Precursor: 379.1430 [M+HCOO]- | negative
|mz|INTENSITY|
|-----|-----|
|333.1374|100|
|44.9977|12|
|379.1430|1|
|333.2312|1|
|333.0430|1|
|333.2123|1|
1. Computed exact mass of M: 334.1448
2. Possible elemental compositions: C18H23ClN2O2 (0.0 ppm), C14H21F3N4S (+2.7 ppm), C11H20ClFN8O (+4.6 ppm), C16H22N4O2S (-4.6 ppm); 26 CHNOPSFCl formulas within 5 ppm
3. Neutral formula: C18H23ClN2O2
4. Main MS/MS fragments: 333.1374 C18H22ClN2O2-
5. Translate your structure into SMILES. O=C1CCC(C(=O)NCC2(c3ccc(Cl)cc3)CCCCC2)N1
6. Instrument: Orbitrap ID-X
7. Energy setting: NCE 15
